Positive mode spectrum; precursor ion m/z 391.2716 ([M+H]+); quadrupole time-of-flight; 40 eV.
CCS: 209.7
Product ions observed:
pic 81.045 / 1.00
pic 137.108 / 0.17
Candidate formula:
C21H34N4O3
Report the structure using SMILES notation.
CC(C)(C)n1cc(CN2CCN(C(=O)CC3CCC(C(=O)O)CC3)CC2)cn1
What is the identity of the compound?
4-(2-{4-[(1-tert-butyl-1H-pyrazol-4-yl)methyl]piperazin-1-yl}-2-oxoethyl)cyclohexane-1-carboxylic acid
